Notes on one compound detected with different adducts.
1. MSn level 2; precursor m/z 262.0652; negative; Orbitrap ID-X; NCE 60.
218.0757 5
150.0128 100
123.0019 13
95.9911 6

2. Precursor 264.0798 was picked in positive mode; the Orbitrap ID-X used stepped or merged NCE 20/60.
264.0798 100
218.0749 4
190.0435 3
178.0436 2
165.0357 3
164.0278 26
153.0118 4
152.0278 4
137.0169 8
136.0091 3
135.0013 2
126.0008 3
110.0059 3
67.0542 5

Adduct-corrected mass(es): 263.0725 from 262.0652 as [M-H]-; 263.0725 from 264.0798 as [M+H]+.
- Which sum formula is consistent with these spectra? C12H13N3O2S
- Product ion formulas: from the [M+H]+ precursor, 218.0749 C11H12N3S+, 164.0278 C7H6N3S+, 152.0278 C6H6N3S+, 137.0169 C6H5N2S+, 67.0542 C5H7+
- In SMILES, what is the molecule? n1cnc(N2CCCC(C(=O)O)C2)c2ccsc12
